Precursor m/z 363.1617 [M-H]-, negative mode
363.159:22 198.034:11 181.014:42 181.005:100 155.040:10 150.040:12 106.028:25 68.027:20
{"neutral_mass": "364.1681", "formula": "C16H24N6O2S", "fragments": "198.034 C7H8N3O2S-; 150.040 C8H8NS-; 68.027 C2H2N3-", "smiles": "CC(C)C(Sc1nnc(Cn2cncn2)o1)C(=O)NC1CCCCC1", "name": "N-cyclohexyl-3-methyl-2-({5-[(1H-1,2,4-triazol-1-yl)methyl]-1,3,4-oxadiazol-2-yl}sulfanyl)butanamide", "instrument": "Bruker timsTOF Pro 2", "collision_energy": "40 eV", "ccs": "187.3"}
